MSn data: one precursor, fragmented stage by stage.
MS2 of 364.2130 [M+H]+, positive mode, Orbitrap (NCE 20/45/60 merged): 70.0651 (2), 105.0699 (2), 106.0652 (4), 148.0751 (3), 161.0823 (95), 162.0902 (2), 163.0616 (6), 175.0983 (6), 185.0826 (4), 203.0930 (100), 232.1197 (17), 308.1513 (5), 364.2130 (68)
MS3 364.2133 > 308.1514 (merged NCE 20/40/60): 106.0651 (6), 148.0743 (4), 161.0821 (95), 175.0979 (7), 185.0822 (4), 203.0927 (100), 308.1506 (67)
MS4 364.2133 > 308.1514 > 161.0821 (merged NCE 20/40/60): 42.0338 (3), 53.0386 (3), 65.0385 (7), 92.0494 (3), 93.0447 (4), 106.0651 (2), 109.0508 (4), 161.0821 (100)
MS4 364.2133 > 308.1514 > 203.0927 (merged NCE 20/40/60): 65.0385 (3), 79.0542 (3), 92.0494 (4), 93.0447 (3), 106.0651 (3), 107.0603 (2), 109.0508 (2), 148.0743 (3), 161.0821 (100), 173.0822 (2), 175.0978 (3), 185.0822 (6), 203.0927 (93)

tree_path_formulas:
C21H26N5O+ -(C4H8)-> C17H18N5O+ -(C9H9NO)-> C8H9N4+
C21H26N5O+ -(C4H8)-> C17H18N5O+ -(C7H7N)-> C10H11N4O+
- Anyone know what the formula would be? C21H25N5O
- Top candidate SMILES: Cc1nc2ncnn2c(C)c1CCC(=O)N1CC(C)(C)C1c1ccccc1
